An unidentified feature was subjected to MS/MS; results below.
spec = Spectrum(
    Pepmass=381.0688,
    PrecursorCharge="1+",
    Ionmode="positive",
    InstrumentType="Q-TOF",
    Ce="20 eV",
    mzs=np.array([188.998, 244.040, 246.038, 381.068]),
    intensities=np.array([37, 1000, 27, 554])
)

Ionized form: [M+H]+
Assign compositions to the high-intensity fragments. 244.040 C10H12Cl2N3+, 188.998 C7H7Cl2N2+
Deduce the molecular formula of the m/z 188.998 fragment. C7H7Cl2N2+
Identify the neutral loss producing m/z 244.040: C7H4FNO
Write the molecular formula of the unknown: C17H15Cl2FN4O
SMILES: C1CN(Cc2nc3cc(F)ccc3o2)CCN1c1ncc(Cl)cc1Cl
